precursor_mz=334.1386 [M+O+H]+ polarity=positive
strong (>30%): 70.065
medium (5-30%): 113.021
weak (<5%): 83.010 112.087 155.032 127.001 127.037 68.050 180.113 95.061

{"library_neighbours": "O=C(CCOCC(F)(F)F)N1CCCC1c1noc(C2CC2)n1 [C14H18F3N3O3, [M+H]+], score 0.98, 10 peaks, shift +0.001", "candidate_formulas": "C11H20ClN7O2 (-0.9 ppm), C16H19N3O4 (-3.6 ppm), C14H18F3N3O2 (+4.1 ppm), C8H21ClFN7O3 (-4.5 ppm); 41 CHNOPSFCl formulas within 10 ppm", "formula": "C16H19N3O4", "precursor_ion": "C16H20N3O5+", "fragments": "112.087 C5H10N3+, 70.065 C4H8N+", "smiles": "CC1(C)C(=O)NC(=O)N1CC(=O)NC1c2ccccc2CC1O", "name": "2-(5,5-dimethyl-2,4-dioxoimidazolidin-1-yl)-N-(2-hydroxy-2,3-dihydro-1H-inden-1-yl)acetamide", "instrument": "Bruker timsTOF Pro 2", "collision_energy": "40 eV", "ccs": "163.8"}
